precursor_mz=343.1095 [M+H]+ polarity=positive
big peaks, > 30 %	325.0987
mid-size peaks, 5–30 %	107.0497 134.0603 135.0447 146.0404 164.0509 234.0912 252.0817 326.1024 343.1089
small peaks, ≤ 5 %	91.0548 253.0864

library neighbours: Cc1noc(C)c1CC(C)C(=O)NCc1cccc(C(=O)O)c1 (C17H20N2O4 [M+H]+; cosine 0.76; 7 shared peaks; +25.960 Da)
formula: C18H15FN2O4
precursor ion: C18H16FN2O4+
neutral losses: H2O (water) to 325.0987
smiles: C(NC(=O)C1CC(=O)Nc2cc(F)ccc21)c1cccc(C(=O)O)c1
name: 3-{[(7-fluoro-2-oxo-1,2,3,4-tetrahydroquinolin-4-yl)formamido]methyl}benzoic acid
instrument: Bruker timsTOF Pro 2
collision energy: 20/40/60 eV combined
ccs: 172.9
